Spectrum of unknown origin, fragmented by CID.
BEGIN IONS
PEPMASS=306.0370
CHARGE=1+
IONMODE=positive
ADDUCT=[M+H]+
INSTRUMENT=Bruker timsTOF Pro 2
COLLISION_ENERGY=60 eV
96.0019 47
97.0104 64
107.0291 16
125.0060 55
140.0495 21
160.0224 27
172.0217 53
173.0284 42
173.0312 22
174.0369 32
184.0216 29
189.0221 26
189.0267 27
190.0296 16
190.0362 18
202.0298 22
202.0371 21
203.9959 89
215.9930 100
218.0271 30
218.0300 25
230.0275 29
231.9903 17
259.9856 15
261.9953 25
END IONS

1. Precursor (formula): C13H12N3O2S2+
2. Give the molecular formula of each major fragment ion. 218.0271 C11H8NO2S+, 172.0217 C10H6NS+, 160.0224 C9H6NS+
3. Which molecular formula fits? C13H11N3O2S2
4. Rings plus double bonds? 10
5. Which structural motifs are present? methoxy, benzene ring, thiazole
6. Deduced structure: COc1cc2nc(C=Cc3csnn3)sc2cc1OC
7. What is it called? 5,6-dimethoxy-2-[2-(1,2,3-thiadiazol-4-yl)ethenyl]-1,3-benzothiazole
